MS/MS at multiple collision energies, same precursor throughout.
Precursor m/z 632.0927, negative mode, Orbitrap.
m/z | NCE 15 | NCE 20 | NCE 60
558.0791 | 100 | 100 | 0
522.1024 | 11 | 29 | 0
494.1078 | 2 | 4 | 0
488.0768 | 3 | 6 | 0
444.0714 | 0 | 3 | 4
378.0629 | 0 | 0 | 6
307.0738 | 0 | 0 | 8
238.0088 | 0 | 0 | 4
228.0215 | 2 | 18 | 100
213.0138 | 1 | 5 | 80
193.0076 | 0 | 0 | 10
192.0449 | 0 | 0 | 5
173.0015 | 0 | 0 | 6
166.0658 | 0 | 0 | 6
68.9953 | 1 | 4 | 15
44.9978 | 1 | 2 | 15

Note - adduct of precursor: [M+HCOO]-. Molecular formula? C28H16ClF6N5O. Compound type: Organic oxygen compounds > Organooxygen compounds > Carbonyl compounds. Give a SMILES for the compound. O=C(c1ccccc1Cl)c1cccnc1-c1nnn(Cc2cc(C(F)(F)F)cc(C(F)(F)F)c2)c1-c1ccncc1. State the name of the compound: Tradipitant.
